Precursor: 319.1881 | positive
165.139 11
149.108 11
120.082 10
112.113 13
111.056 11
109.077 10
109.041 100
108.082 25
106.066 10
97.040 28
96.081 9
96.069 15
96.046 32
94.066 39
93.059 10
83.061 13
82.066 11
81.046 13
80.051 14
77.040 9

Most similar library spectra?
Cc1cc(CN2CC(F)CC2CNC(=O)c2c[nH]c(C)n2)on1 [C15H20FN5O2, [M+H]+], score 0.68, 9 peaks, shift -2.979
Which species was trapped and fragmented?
[M+H]+
Monoisotopic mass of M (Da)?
318.1804
Top-ranked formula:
C15H22N6O2
SMILES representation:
Cc1nnc(Cn2nnc(C(=O)N3CCC(C)CC3C)c2C)o1
Instrument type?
Bruker timsTOF Pro 2
Energy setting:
60 eV
CCS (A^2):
178.2
